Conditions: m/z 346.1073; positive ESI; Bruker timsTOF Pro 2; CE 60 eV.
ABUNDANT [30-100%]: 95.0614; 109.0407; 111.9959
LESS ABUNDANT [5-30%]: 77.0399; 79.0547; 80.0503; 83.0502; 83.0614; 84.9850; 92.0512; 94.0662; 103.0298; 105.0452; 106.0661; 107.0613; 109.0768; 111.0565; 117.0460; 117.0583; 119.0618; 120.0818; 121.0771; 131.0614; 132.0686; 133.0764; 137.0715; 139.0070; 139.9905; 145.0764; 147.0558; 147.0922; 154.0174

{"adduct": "[M+H]+", "candidate_formulas": "C9H15F4N7OS (+1.5 ppm), C16H16ClN5O2 (+2.2 ppm), C22H16FNS (+3.7 ppm), C9H21ClFN7S2 (+8.1 ppm), C10H15N7O7 (-9.5 ppm); 77 CHNOPSFCl formulas within 10 ppm", "formula": "C16H16ClN5O2", "rdbe": "11", "groups": "pyridine, pyrazole, aryl chloride", "smiles": "Cn1cc(C2OCCCC2c2nnc(-c3ccncc3Cl)o2)cn1"}
